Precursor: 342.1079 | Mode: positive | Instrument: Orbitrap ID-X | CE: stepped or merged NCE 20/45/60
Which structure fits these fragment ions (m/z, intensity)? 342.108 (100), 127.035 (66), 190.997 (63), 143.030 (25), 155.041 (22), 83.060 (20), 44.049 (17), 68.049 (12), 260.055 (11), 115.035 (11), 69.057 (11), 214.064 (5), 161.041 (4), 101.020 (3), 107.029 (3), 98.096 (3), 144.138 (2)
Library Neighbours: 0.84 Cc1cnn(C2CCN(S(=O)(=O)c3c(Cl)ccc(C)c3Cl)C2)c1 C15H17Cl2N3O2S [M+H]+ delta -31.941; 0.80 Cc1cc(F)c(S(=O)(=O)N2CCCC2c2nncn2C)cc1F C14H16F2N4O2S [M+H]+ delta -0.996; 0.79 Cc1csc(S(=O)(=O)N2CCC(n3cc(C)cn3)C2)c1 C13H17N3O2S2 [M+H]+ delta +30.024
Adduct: [M+H]+
Formula: C15H17F2N3O2S
Fragments: 190.997 C7H5F2O2S+; 127.035 C7H5F2+; 83.060 C4H7N2+; 68.049 C4H6N+; 44.049 C2H6N+
Smiles: Cc1cnn(C2CCN(S(=O)(=O)c3cc(F)c(C)cc3F)C2)c1
